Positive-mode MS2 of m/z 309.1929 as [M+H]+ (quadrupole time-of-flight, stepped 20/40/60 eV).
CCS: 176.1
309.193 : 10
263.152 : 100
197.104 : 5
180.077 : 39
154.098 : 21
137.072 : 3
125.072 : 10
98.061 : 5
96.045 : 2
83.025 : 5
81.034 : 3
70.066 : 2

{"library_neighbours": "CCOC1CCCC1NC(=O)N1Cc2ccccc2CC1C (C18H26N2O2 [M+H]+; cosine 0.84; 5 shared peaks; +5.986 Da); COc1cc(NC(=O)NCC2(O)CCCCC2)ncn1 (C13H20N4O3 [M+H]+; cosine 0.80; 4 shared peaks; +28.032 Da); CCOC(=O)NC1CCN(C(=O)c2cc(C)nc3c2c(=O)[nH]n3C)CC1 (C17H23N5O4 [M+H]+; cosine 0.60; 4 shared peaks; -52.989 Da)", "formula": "C15H24N4O3", "precursor_ion": "C15H25N4O3+", "rdbe": "6", "name": "rac-N-[(1R,2R)-2-ethoxycyclopentyl]-3-(3-methyl-1,2,4-oxadiazol-5-yl)pyrrolidine-1-carboxamide", "smiles": "CCOC1CCCC1NC(=O)N1CCC(c2nc(C)no2)C1"}
